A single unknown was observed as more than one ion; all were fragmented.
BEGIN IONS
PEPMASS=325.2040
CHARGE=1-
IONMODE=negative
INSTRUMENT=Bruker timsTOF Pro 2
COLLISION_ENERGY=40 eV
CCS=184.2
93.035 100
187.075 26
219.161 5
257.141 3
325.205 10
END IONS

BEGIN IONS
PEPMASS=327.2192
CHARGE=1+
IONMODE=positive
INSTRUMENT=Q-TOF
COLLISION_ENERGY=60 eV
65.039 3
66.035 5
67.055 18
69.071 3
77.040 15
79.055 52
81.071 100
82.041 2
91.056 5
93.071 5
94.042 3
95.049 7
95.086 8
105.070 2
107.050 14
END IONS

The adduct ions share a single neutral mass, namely 326.2113 from 325.2040 as [M-H]-; 326.2119 from 327.2192 as [M+H]+.
Write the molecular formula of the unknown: C19H26N4O. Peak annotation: from the [M+H]+ precursor, 107.050 C7H7O+; 81.071 C6H9+; 79.055 C6H7+; 77.040 C6H5+; 67.055 C5H7+. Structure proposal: CC1(C)C2CCCC2C1NCc1nc(COc2ccccc2)n[nH]1.
